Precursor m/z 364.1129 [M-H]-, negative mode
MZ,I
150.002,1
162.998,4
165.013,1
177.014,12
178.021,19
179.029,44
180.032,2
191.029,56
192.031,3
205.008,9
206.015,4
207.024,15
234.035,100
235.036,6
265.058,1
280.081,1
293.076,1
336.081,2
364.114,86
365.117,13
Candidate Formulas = C13H19N9S2 (-0.8 ppm), C20H19N3O2S (+1.0 ppm), C9H19ClF3N7O3 (+3.2 ppm), C12H24ClN7S2 (-5.9 ppm), C9H16F5N7O3 (-9.0 ppm); 104 CHNOPSFCl formulas within 10 ppm
Formula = C20H19N3O2S
Smiles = Cc1nc2sc(C(=O)N3CC=C(c4ccccc4)CC3)c(C)c2c(=O)[nH]1
Instrument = Bruker timsTOF Pro 2
Collision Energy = 40 eV
Ccs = 196.8
